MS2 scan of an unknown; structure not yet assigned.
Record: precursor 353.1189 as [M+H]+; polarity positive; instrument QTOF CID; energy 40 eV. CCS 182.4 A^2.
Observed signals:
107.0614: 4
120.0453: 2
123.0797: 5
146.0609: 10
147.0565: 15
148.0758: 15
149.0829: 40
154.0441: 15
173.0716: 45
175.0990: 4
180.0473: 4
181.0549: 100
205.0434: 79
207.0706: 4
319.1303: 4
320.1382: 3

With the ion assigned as [M+H]+, the free molecule has mass 353.1189 - 1.0073 = 352.1116.
10 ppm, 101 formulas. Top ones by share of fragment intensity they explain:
C14H17FN6O2S -0.4 ppm, 100%
C15H21N4O2PS -1.9 ppm, 100%
C17H16N6OS +2.8 ppm, 100%
Parsimony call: C17H16N6OS (+2.8 ppm, RDBE 13) beats C14H17FN6O2S, which covers the fragments equally but needs more heteroatom kinds.
Fragment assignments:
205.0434 C10H9N2OS+, loss of C7H8N4
181.0549 C7H9N4S+, loss of C10H8N2O
173.0716 C10H9N2O+, loss of C7H8N4S
149.0829 C7H9N4+, loss of C10H8N2OS
147.0565 C8H7N2O+, loss of C9H10N4S
Which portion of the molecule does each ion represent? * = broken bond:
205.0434 *SC(C)c1nc2ccccc2c(=O)[nH]1
181.0549 *Sc1nc2nc(C)cc(C)n2n1
173.0716 *C(C)c1nc2ccccc2c(=O)[nH]1
149.0829 *c1nc2nc(C)cc(C)n2n1
Result: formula C17H16N6OS, SMILES Cc1cc(C)n2nc(SC(C)c3nc4ccccc4c(=O)[nH]3)nc2n1
